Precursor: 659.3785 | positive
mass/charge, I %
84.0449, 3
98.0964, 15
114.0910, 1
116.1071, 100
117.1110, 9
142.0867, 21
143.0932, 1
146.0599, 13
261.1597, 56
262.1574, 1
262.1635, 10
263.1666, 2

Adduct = [2M+H]+
Neutral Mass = 329.1852
Formula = C17H23N5O2
Groups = urea, benzene ring, morpholine
Smiles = CC1CN(C(=O)NCc2ccc(Cn3cncn3)cc2)CC(C)O1
Name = 2,6-dimethyl-N-({4-[(1H-1,2,4-triazol-1-yl)methyl]phenyl}methyl)morpholine-4-carboxamide
Instrument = Bruker timsTOF Pro 2
Collision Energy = 60 eV
Ccs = 256.9
